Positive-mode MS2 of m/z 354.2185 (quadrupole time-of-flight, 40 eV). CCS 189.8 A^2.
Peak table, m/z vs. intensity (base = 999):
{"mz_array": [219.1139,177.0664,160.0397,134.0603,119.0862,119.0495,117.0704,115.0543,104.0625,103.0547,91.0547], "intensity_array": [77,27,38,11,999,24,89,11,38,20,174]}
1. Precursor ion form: [M+H]+
2. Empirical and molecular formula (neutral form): C21H27N3O2
3. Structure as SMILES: CCCNC(=O)c1cccc(CNC(=O)NCc2ccc(CC)cc2)c1
